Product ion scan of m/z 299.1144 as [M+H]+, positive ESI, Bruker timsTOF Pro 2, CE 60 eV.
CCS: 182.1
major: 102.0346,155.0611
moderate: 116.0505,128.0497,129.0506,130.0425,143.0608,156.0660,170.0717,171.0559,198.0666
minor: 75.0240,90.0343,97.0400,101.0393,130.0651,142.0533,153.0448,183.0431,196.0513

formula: C15H14N4O3
name: 2-{4-[5-(ethoxymethyl)-1,2,4-oxadiazol-3-yl]phenoxy}pyrimidine
smiles: CCOCc1nc(-c2ccc(Oc3ncccn3)cc2)no1
